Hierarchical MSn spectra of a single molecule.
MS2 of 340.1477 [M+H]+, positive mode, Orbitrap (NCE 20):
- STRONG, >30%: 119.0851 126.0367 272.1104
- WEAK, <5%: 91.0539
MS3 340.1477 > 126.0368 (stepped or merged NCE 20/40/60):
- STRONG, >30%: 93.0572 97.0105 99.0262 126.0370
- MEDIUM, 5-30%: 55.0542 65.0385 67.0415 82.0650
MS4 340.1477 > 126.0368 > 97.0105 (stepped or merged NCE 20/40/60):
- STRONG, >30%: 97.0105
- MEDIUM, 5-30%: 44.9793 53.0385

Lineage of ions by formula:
C19H22N3OS+ -(C13H14N2O)-> C6H8NS+ -(CH3N)-> C5H5S+
{"formula": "C19H21N3OS", "smiles": "CCC(C(=O)NCC(c1ccsc1)n1cccn1)c1ccccc1"}
